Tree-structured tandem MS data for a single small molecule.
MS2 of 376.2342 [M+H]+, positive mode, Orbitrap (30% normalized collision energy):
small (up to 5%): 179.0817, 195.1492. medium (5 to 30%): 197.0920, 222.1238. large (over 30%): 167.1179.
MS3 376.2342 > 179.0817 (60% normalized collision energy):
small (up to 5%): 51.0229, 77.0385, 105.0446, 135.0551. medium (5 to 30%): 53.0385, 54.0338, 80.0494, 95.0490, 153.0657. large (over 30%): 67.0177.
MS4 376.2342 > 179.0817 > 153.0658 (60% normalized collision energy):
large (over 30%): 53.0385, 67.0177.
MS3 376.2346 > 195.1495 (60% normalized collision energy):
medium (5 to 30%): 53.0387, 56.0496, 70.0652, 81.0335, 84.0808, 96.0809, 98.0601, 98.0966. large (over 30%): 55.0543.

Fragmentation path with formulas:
C19H30N5O3+ -(C10H19N3O)-> C9H11N2O2+ -(C2H2)-> C7H9N2O2+
- State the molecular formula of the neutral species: C19H29N5O3
- Output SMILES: COCCn1nc(C)c(CN(C)C(=O)c2n[nH]c3c2CC(C)OC3C)c1C
